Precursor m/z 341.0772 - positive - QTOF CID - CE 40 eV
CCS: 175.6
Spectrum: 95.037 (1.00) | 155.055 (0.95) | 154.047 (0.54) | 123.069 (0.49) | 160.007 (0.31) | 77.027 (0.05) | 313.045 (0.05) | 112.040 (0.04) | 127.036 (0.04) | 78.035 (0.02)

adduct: [M+H]+
neutral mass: 340.0693
formula: C15H14F2N2O3S
rdbe: 9
groups: aniline nitrogen; sulfonamide; benzene ring; pyridine; aryl fluoride
smiles: CCOc1ccc(S(=O)(=O)N2CCc3c(F)cc(F)cc32)cn1
